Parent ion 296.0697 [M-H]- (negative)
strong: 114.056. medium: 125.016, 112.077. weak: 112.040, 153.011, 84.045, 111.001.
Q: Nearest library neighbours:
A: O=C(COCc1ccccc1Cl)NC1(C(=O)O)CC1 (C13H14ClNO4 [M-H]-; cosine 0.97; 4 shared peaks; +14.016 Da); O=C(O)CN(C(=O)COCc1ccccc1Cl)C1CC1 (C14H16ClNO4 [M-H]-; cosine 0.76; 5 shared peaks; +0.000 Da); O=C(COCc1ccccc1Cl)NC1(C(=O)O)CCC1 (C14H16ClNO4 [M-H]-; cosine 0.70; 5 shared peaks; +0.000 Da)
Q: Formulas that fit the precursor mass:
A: C14H16ClNO4 (+0.6 ppm), C15H17ClFNS (+5.2 ppm), C10H9F2N7O2 (-5.4 ppm), C7H13ClFN7O3 (+5.8 ppm); 43 CHNOPSFCl formulas within 10 ppm
Q: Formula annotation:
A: C14H16ClNO4
Q: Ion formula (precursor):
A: C14H15ClNO4-
Q: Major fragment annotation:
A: 125.016 C7H6Cl-, 114.056 C5H8NO2-, 112.077 C6H10NO-, 112.040 C5H6NO2-
Q: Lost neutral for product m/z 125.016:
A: C7H9NO4
Q: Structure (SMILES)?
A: O=C(O)C1CCCN1C(=O)COCc1ccccc1Cl
Q: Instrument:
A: Bruker timsTOF Pro 2
Q: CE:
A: 40 eV
Q: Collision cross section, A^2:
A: 169.1
